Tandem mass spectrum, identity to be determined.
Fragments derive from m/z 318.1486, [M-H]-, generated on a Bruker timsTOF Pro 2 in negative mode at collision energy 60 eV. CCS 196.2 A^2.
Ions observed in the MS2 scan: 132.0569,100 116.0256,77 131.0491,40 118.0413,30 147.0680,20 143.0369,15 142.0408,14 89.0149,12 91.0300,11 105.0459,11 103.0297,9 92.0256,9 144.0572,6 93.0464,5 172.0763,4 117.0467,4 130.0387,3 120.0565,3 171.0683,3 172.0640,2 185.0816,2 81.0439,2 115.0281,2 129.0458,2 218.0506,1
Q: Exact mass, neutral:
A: 319.1545
Q: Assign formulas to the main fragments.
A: 147.0680 C7H7N4-, 132.0569 C7H6N3-, 131.0491 C7H5N3-, 118.0413 C6H4N3-, 116.0256 C6H2N3-
Q: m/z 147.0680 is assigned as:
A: C7H7N4-
Q: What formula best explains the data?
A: C17H17N7
Q: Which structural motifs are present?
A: nitrile; pyridine; pyrrolidine; imidazole
Q: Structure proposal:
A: Cc1cn2nc(NC3CCN(c4ccc(C#N)cn4)C3)ccc2n1
